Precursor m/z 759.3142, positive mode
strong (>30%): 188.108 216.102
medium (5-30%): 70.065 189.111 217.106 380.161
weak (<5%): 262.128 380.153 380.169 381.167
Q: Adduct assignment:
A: [2M+H]+
Q: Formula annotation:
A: C21H21N3O4
Q: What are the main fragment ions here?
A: 380.161 C21H22N3O4+, 216.102 C13H14NO2+, 188.108 C12H14NO+, 70.065 C4H8N+
Q: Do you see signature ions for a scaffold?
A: 70.065 = pyrrolinium (proline/pyrrolidine immonium)
Q: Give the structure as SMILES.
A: Cn1c(=O)oc2cc(NC(=O)C3CCCN3C(=O)Cc3ccccc3)ccc21
Q: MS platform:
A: Bruker timsTOF Pro 2
Q: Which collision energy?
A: 40 eV
Q: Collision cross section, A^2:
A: 266.2
